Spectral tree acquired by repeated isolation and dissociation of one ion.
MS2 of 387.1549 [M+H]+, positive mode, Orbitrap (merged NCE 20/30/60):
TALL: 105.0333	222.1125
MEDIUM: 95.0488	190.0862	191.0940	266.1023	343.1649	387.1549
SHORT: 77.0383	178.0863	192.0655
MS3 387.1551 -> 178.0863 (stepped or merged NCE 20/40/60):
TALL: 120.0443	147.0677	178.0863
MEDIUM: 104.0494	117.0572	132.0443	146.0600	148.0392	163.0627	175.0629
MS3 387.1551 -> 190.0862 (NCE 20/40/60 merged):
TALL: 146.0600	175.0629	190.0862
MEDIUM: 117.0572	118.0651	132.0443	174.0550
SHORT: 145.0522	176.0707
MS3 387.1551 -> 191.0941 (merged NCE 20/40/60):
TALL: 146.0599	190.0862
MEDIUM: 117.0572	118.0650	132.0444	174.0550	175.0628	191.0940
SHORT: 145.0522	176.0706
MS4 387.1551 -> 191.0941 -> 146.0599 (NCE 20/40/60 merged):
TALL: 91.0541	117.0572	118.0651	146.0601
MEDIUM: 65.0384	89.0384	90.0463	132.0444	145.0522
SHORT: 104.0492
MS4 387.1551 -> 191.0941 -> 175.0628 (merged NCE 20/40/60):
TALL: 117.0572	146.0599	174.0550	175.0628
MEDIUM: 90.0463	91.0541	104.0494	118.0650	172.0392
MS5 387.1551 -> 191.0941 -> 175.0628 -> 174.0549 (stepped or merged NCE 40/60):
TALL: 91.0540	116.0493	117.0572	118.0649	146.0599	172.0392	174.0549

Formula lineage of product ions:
C20H23N2O6+ -(C10H11NO4)-> C10H12NO2+
C20H23N2O6+ -(C9H11NO4)-> C11H12NO2+
C20H23N2O6+ -(C9H10NO4)-> C11H13NO2+ -(C2H5O)-> C9H8NO+
C20H23N2O6+ -(C9H10NO4)-> C11H13NO2+ -(CH4)-> C10H9NO2+ -(H)-> C10H8NO2+
Which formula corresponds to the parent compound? C20H22N2O6
Deduced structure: COc1cc(N2CC(CNC(=O)c3ccccc3)OC2=O)cc(OC)c1OC
